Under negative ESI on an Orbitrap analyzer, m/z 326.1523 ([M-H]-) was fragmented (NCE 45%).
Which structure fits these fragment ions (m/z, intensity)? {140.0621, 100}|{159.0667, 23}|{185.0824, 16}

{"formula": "C16H18FN7", "smiles": "CCc1ncnc(N2CCN(c3ncnc4cc[nH]c34)CC2)c1F"}
